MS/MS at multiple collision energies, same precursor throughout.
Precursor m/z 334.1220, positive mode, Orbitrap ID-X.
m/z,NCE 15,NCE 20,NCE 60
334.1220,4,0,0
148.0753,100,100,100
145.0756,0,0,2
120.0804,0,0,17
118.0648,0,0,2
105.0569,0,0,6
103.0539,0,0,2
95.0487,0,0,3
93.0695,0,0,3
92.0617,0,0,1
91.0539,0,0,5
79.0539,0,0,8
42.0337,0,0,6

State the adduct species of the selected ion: [M+H]+. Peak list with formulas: 148.0753 C9H10NO+; 120.0804 C8H10N+. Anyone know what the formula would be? C16H19N3O3S. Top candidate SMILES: CCOC(=O)c1sc(NC(=O)c2ccc(N(C)C)cc2)nc1C.
